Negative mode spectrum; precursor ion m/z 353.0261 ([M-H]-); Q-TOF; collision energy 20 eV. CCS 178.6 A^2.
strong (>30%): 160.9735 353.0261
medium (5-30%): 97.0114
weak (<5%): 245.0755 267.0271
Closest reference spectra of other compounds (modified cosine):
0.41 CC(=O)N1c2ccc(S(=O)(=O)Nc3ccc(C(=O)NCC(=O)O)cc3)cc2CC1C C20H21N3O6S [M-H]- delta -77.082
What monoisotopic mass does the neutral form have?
354.0344
From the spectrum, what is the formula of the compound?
C14H14N2O5S2
What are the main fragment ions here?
160.9735 C5H5O2S2-, 97.0114 C5H5S-
Neutral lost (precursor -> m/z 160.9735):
C9H8N2O3
Give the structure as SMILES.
c1(NC(C)=O)ccc(NS(=O)(=O)c2cc(C)c(C(=O)O)s2)cc1
Name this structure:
5-[(4-acetamidophenyl)sulfamoyl]-3-methylthiophene-2-carboxylic acid
